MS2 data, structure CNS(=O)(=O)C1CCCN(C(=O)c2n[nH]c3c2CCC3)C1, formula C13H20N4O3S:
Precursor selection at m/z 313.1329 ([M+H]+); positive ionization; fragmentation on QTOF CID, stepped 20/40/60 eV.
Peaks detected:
m/z: 77.0392; Int: 6
m/z: 84.0813; Int: 11
m/z: 135.0558; Int: 100
m/z: 179.0854; Int: 8
m/z: 218.1293; Int: 21
m/z: 282.0910; Int: 8
m/z: 313.1334; Int: 23
CCS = 167.9
